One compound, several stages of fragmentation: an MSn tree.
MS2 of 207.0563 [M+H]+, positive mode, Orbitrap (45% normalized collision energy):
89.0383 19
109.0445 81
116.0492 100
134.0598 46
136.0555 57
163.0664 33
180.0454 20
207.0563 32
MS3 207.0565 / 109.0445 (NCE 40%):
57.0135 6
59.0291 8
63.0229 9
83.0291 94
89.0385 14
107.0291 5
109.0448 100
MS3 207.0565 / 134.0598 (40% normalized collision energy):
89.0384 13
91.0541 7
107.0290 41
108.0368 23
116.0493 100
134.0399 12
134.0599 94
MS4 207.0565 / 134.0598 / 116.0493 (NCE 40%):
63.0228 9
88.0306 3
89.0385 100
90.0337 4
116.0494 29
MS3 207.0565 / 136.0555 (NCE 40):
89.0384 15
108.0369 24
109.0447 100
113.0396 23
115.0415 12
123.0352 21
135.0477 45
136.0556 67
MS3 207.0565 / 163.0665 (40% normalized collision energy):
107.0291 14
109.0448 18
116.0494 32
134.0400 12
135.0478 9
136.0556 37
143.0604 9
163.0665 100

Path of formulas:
C10H8FN2O2+, minus CO2 gives C9H8FN2+
FORMULA: C10H7FN2O2
SMILES: O=C(O)c1ccc(-n2cccn2)c(F)c1
